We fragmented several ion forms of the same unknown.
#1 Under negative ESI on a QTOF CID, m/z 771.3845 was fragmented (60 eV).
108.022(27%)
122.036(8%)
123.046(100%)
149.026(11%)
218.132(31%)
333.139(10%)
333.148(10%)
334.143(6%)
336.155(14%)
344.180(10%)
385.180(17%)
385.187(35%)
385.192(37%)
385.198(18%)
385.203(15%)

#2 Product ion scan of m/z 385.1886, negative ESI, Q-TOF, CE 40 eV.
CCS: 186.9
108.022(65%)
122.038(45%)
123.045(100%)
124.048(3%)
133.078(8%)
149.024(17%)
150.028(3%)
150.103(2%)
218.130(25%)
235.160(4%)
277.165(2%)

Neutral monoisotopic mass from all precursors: 386.1959 from 771.3845 as [2M-H]-, 386.1959 from 385.1886 as [M-H]-.
1. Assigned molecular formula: C20H26N4O4
2. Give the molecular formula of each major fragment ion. from the [2M-H]- precursor, 149.026 C8H5O3-; 123.046 C7H7O2-; 122.036 C5H4N3O-; 108.022 C4H2N3O-
3. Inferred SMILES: CC(C)NC(=O)c1cnn2c1CC(CNC(=O)COc1ccc(O)cc1)CC2
